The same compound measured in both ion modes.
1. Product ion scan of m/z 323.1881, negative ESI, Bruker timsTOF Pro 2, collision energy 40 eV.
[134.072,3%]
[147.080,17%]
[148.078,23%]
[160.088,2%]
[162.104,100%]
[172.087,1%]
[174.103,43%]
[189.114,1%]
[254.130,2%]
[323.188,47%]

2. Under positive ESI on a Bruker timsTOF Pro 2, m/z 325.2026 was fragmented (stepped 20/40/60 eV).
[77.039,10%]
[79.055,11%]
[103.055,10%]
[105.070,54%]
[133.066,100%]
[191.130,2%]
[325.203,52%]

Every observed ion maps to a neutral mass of 324.1954 from 323.1881 as [M-H]-; 324.1953 from 325.2026 as [M+H]+.
1. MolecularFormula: C19H24N4O
2. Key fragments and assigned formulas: from the [M+H]+ precursor, 133.066 C9H9O+; 105.070 C8H9+; 103.055 C8H7+; 77.039 C6H5+
3. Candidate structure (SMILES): Cc1cc(C)cc(C(=O)N2CCC(c3n[nH]c(C4CC4)n3)CC2)c1
